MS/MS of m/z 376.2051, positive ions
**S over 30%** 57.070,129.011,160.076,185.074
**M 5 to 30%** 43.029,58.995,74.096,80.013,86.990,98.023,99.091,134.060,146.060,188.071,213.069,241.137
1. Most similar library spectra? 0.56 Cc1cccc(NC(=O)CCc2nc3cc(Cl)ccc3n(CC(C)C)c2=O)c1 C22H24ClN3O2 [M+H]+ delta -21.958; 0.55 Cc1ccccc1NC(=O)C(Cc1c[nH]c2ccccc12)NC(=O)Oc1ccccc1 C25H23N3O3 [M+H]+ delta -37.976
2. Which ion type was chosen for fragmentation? [M+H]+
3. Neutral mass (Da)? 375.1980
4. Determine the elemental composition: C20H29N3O2S
5. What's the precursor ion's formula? C20H30N3O2S+
6. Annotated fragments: 185.074 C8H13N2OS+; 160.076 C10H10NO+; 57.070 C4H9+
7. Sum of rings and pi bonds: 8
8. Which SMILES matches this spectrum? CCCCN=C1SC(CC(=O)Nc2cccc(C)c2)C(=O)N1CCCC
9. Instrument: Orbitrap ID-X
10. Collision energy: 60% (normalized)
